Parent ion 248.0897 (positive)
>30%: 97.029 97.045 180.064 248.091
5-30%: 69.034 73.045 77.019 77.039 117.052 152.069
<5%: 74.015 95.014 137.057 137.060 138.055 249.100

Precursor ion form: [M+H-H2O]+
Possible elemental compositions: C11H14F3NO3 (+1.5 ppm), C17H15NS (+1.8 ppm), C14H16FNOS (-2.5 ppm), C8H15F4NO4 (-2.8 ppm), C13H15NO5 (-7.7 ppm); 18 CHNOPSFCl formulas within 10 ppm
What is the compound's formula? C11H14F3NO3
Give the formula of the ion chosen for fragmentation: C11H13F3NO2+
Resolved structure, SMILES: O=C(O)C1(C(=O)N2CCCC(C(F)(F)F)C2)CC1
Which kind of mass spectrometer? Bruker timsTOF Pro 2
Energy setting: stepped 20/40/60 eV
Collision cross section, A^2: 144.2
